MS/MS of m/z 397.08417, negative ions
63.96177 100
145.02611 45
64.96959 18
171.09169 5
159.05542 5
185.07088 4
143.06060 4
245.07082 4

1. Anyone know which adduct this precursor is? [M-H]-
2. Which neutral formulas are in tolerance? C18H17F3N2O3S (+0.6 ppm), C16H12ClFN10 (-1.1 ppm), C15H16ClF5N4O (-4.6 ppm), C19H18F3O4P (+4.9 ppm); 107 CHNOPSFCl formulas within 5 ppm
3. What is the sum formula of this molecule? C18H17F3N2O3S
4. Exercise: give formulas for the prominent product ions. 64.96959 HO2S-; 63.96177 O2S-
5. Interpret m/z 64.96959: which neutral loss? C18H15F3N2O
6. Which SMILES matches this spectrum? O=C(Nc1ccc(N2CCCCS2(=O)=O)cc1)c1ccccc1C(F)(F)F
7. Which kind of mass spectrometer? Orbitrap ID-X
8. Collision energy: NCE 60%
